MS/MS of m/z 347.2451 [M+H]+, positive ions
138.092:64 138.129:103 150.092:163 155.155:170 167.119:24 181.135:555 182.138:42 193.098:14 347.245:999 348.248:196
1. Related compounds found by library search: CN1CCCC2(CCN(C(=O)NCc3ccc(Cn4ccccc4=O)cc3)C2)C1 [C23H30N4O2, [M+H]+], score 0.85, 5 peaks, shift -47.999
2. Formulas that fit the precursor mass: C12H30N10S (+0.8 ppm), C19H30N4O2 (+2.7 ppm), C12H27FN10O (+7.2 ppm); 16 CHNOPSFCl formulas within 10 ppm
3. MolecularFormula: C19H30N4O2
4. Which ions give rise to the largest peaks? 181.135 C10H17N2O+; 155.155 C9H19N2+; 150.092 C9H12NO+; 138.129 C9H16N+; 138.092 C8H12NO+
5. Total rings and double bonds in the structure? 7
6. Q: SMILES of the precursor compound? O=C(NCc1c(C)cc(C)nc1OC)NC1CCN(CC(=C)C)CC1
7. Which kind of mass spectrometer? Bruker timsTOF Pro 2
8. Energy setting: 20 eV
9. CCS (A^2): 186.7
